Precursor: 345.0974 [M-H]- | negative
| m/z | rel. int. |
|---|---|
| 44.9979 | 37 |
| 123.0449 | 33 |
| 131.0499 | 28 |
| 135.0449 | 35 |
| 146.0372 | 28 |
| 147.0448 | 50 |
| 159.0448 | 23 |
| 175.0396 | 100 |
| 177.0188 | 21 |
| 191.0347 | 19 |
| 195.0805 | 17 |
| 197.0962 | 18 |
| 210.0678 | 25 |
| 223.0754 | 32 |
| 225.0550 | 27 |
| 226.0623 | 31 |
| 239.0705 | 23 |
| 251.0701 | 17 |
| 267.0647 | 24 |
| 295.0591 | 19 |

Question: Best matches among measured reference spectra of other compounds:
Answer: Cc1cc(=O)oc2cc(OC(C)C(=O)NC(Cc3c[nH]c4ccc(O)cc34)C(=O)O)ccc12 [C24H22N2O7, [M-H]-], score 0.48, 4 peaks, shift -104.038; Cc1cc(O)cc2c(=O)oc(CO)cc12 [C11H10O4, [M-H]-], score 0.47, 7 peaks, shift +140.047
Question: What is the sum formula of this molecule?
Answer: C18H18O7
Question: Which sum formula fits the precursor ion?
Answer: C18H17O7-
Question: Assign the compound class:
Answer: Organooxygen compounds / Ethers
Question: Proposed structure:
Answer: COCc1c(O)cc(C)cc1Oc1c(C)c2c(c(O)c1O)C(=O)OC2
Question: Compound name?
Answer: 6,7-dihydroxy-5-[3-hydroxy-2-(methoxymethyl)-5-methylphenoxy]-4-methyl-3H-2-benzofuran-1-one
Question: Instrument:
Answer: Orbitrap ID-X
Question: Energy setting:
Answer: 60% (normalized)
